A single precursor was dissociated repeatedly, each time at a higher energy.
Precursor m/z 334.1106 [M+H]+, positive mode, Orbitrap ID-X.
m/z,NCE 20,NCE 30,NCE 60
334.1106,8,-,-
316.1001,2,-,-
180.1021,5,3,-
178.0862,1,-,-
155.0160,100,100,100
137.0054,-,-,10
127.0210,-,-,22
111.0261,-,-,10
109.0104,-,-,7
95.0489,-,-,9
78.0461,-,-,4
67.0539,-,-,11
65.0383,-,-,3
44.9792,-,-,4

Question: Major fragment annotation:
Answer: 155.0160 C7H7O2S+; 127.0210 C6H7OS+; 111.0261 C6H7S+; 67.0539 C5H7+
Question: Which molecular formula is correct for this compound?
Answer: C17H19NO4S
Question: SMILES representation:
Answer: Cc1sc(C(=O)O)cc1CN(C)CC1COc2ccccc2O1
